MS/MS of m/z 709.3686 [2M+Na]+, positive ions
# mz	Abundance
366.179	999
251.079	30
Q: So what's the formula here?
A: C19H25N3O3
Q: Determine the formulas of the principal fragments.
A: 366.179 C19H25N3NaO3+
Q: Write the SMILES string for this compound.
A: Cc1ccc(-c2nc(CCNC(=O)N3CCCC(CO)C3)co2)cc1
Q: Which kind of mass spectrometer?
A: Bruker timsTOF Pro 2
Q: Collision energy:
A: 20/40/60 eV combined
Q: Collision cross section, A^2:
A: 260.9
